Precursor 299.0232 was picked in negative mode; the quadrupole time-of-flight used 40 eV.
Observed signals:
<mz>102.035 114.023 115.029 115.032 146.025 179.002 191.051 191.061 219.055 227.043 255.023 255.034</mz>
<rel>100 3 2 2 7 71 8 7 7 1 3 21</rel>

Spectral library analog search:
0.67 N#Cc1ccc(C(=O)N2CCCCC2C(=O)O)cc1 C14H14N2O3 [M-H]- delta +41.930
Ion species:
[M-H]-
Which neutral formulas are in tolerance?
C7H11Cl2FN6O2 (+0.1 ppm), C8H14ClF4O3P (-0.2 ppm), C15H9ClN2O3 (+1.0 ppm), C6H13F4N2O3PS (-5.3 ppm), C10H18Cl2N2S2 (+5.4 ppm); 70 CHNOPSFCl formulas within 10 ppm
Give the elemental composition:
C15H9ClN2O3
From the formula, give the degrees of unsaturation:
12
Which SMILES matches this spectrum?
O=C(O)c1ccccc1-c1nnc(-c2ccccc2Cl)o1
Compound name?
2-[5-(2-chlorophenyl)-1,3,4-oxadiazol-2-yl]benzoic acid
